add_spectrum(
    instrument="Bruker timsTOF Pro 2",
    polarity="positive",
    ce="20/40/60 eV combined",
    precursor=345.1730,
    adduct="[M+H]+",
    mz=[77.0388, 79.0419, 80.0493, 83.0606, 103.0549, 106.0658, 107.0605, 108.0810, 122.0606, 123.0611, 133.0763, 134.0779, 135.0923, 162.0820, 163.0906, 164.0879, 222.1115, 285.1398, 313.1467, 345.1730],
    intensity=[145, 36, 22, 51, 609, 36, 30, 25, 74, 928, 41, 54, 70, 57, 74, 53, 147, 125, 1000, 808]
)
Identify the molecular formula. C18H21FN4O2. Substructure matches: ester; methoxy; tertiary amine; benzene ring; piperazine; aryl fluoride. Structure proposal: COC(=O)c1ccc(N2CCN(C(C)c3cccc(F)c3)CC2)nn1.
